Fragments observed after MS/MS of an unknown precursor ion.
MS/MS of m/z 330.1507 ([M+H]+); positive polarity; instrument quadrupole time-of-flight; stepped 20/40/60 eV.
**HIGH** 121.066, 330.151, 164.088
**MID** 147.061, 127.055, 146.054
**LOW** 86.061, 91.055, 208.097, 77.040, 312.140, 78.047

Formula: C19H20FNO3. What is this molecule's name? 1-[2-(4-fluorophenyl)-4-hydroxypyrrolidin-1-yl]-2-(4-methoxyphenyl)ethan-1-one. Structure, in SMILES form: COc1ccc(CC(=O)N2CC(O)CC2c2ccc(F)cc2)cc1.
